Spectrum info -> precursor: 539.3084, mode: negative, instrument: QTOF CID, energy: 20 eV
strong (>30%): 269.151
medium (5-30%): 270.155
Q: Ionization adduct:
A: [2M-H]-
Q: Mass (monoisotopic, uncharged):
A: 270.1580
Q: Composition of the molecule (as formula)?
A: C13H22N2O4
Q: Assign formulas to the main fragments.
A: 269.151 C13H21N2O4-
